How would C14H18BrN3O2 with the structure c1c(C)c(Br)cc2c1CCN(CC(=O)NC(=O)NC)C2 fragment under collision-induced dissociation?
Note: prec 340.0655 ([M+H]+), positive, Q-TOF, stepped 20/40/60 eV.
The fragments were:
<peaks>
    130.078;12 "C10H10+"
    132.094;15 "C10H12+"
    158.097;15 "C11H12N+"
    159.105;9 "C11H13N+"
    196.997;11 "C9H10Br+"
    238.023;100 "C11H13BrN+"
    283.045;12 "C12H16BrN2O+"
    309.024;94 "C13H14BrN2O2+"
</peaks>
CCS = 173.6
